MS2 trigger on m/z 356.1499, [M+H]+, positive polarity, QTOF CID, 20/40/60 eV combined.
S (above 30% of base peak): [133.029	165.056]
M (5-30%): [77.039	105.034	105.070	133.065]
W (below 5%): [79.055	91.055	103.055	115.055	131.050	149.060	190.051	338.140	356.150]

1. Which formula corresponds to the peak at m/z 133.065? C9H9O+
2. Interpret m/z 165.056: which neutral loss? C11H13NO2
3. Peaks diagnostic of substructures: 105.034 = benzoyl; 77.039 = phenyl
4. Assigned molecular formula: C20H21NO5
5. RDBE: 11
6. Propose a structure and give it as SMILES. COc1ccc(CNC(=O)CC2OCCc3ccccc32)cc1C(=O)O
